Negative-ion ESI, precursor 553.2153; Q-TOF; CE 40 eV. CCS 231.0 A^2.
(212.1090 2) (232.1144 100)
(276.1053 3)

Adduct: [2M-H]-
Formula: C15H16FNO3
Smiles: O=C(O)Cc1ccc(NC(=O)C2CC=CCC2)cc1F
